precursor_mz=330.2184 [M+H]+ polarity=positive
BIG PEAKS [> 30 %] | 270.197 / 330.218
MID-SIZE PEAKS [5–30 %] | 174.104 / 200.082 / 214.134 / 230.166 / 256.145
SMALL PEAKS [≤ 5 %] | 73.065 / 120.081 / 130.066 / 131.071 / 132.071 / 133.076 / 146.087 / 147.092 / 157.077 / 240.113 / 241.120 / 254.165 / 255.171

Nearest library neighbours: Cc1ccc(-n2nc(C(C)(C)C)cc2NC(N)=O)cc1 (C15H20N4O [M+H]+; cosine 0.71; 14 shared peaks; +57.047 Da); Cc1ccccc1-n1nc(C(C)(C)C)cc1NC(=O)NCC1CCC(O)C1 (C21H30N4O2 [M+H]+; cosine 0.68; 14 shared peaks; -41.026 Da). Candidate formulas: C19H27N3O2 (+2.4 ppm), C9H25F2N9O2 (+3.6 ppm), C16H31N3O2S (-7.8 ppm), C17H26F3N3 (+9.8 ppm); 20 CHNOPSFCl formulas within 10 ppm. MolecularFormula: C19H27N3O2. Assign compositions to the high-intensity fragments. 270.197 C17H24N3+; 256.145 C15H18N3O+; 254.165 C16H20N3+; 230.166 C14H20N3+; 214.134 C13H16N3+; 200.082 C11H10N3O+; 174.104 C10H12N3+. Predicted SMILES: CCC(OC)C(=O)Nc1cc(C(C)(C)C)nn1-c1ccccc1C. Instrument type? Bruker timsTOF Pro 2. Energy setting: 20/40/60 eV combined. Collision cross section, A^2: 183.8.
